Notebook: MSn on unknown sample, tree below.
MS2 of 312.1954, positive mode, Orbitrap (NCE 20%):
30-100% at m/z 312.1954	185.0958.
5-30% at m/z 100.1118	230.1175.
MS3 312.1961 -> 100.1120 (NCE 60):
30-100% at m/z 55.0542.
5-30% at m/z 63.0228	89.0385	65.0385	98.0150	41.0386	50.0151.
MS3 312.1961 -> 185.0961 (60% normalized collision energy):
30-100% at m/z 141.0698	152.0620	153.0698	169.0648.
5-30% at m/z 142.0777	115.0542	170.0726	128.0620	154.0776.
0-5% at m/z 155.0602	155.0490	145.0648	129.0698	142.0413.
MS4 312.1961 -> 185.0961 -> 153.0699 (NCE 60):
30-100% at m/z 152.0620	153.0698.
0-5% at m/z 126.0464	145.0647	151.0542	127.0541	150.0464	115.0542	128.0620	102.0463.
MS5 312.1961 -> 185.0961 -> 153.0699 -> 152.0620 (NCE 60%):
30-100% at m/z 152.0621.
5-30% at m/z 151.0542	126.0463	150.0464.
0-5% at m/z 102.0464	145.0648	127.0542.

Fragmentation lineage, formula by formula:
C20H26NO2+ -(C14H12O2)-> C6H14N+
C20H26NO2+ -(C7H13NO)-> C13H13O+ -(CH4O)-> C12H9+ -(H)-> C12H8+
Q: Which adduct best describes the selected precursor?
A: [M+H]+
Q: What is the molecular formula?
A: C20H25NO2
Q: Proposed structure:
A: COc1ccc2cc(C(C)C(=O)NC3CCCCC3)ccc2c1
